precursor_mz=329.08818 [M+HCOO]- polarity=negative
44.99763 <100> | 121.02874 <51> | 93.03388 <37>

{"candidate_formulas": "C8H13N8O2P (+0.2 ppm), C9H12F4N4O2 (+1.2 ppm), C13H16O7 (+1.3 ppm); 16 CHNOPSFCl formulas within 5 ppm", "formula": "C13H16O7", "fragments": "44.99763 CHO2-", "np_class": "Shikimates and Phenylpropanoids > Phenolic acids (C6-C1) > Simple phenolic acids", "smiles": "O=Cc1ccccc1OC1OC(CO)C(O)C(O)C1O", "name": "Helicin", "instrument": "Orbitrap ID-X", "collision_energy": "NCE 60"}
